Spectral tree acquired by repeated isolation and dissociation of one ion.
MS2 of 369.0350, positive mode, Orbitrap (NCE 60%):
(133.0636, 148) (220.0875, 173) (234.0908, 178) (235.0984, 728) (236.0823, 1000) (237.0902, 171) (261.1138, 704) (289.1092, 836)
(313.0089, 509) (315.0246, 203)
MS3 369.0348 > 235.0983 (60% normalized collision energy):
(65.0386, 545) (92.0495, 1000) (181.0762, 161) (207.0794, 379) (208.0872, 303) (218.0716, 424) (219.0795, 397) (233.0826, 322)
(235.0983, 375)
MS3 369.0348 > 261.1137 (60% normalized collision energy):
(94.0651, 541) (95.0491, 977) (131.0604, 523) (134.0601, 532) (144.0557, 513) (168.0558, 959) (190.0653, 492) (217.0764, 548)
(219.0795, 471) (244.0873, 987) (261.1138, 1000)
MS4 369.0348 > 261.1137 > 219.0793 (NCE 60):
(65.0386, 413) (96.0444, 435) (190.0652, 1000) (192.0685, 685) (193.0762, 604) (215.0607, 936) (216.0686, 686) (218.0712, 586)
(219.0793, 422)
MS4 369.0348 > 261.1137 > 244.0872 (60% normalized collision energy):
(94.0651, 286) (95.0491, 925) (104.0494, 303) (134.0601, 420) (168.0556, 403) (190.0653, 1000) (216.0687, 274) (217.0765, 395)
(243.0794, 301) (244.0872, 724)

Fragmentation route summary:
C17H14BrN4O+ -(C3H3BrO)-> C14H11N4+
C17H14BrN4O+ -(CHBrO)-> C16H13N4+ -(C2H4N)-> C14H9N3+
C17H14BrN4O+ -(CHBrO)-> C16H13N4+ -(H3N)-> C16H10N3+
Adduct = [M+H]+
Formula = C17H13BrN4O
Np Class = Alkaloids; Anthranilic acid alkaloids
Smiles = C=CC(=O)Nc1ccc2ncnc(Nc3cccc(Br)c3)c2c1
